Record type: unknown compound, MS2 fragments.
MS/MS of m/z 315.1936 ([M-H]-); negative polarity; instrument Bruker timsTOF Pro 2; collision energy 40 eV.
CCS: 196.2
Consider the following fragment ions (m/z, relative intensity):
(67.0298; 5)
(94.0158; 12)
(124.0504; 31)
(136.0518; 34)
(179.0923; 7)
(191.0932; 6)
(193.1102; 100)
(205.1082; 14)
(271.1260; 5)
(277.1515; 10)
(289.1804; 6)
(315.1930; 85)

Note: [M-H]- assumed; M = 315.1936 + 1.0073 = 316.2009 Da.
Against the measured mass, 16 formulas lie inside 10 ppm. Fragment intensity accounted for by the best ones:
C16H24N6O -0.9 ppm, 94%
C13H25FN6O2 -4.5 ppm, 85%
C14H29N4O2P -6.1 ppm, 85%
Fragment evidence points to C16H24N6O; deviation -0.9 ppm, 8 rings plus double bonds.
Assign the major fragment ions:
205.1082 C10H13N4O-, loss of C6H10N2
193.1102 C9H13N4O-, loss of C7H10N2
191.0932 C9H11N4O-, loss of C7H12N2
179.0923 C8H11N4O-, loss of C8H12N2
136.0518 C6H6N3O-, loss of C10H17N3
124.0504 C5H6N3O-, loss of C11H17N3
67.0298 C3H3N2-, loss of C13H20N4O
Assigned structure CC(C)n1ccnc1CN1CCCN(C(=O)c2cnc[nH]2)CC1; molecular formula C16H24N6O.
